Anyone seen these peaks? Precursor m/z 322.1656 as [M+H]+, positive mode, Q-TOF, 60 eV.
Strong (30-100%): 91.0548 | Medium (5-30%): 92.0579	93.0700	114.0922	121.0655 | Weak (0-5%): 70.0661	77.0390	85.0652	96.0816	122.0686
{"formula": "C17H23NO5", "smiles": "COc1ccccc1CC(=O)N(CCC(=O)O)CC1CCCO1"}
